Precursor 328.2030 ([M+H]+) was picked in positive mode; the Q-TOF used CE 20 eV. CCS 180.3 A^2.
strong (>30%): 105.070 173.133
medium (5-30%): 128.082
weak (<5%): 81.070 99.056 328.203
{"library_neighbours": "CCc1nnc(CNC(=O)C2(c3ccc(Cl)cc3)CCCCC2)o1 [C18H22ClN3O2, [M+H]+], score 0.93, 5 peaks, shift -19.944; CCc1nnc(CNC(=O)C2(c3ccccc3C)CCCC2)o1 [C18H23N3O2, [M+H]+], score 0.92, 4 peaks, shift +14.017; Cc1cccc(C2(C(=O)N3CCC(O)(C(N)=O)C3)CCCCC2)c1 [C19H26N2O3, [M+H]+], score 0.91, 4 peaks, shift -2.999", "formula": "C19H25N3O2", "precursor_ion": "C19H26N3O2+", "groups": "amide, benzene ring", "smiles": "CCc1nnc(CNC(=O)C2(c3ccccc3C)CCCCC2)o1"}
